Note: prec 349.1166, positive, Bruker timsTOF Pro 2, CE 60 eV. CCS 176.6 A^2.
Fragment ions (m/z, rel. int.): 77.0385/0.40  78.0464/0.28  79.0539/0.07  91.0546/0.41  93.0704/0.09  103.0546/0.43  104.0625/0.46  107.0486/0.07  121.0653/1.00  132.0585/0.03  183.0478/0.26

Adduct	[M+Na]+
Formula	C18H18N2O4
Smiles	COc1ccc(OC)c(CNC(=O)Cc2noc3ccccc23)c1
